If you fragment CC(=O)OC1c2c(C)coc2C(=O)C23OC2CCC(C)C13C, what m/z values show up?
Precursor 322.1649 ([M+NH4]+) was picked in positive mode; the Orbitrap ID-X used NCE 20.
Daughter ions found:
245.117/999 = C15H17O3+, 199.112/575 = C14H15O+, 85.064/422 = C5H9O+, 227.107/412 = C15H15O2+, 217.123/324 = C14H17O2+, 263.128/267 = C15H19O4+, 305.139/186 = C17H21O5+, 175.076/119 = C11H11O2+, 159.081/93 = C11H11O+, 201.127/88 = C14H17O+, 135.080/81 = C9H11O+, 203.107/64 = C13H15O2+
